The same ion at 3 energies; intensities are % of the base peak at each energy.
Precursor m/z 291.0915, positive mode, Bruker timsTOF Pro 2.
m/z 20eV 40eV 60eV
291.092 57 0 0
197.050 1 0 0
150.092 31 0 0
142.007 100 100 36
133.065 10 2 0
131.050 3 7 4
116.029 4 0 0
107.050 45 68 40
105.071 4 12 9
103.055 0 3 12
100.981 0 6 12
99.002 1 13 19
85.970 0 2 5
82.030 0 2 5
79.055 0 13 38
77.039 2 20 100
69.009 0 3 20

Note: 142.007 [C4H4N3OS+] is the top peak at low CE, replaced by 77.039 [C6H5+] once the energy is high.
Adduct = [M+H]+
Fragments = 150.092 C9H12NO+; 142.007 C4H4N3OS+; 133.065 C9H9O+; 107.050 C7H7O+; 105.071 C8H9+; 103.055 C8H7+; 99.002 C3H3N2S+; 79.055 C6H7+
Formula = C13H14N4O2S
Smiles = Cc1nnc(NC(=O)N2CC(Oc3ccccc3)C2)s1
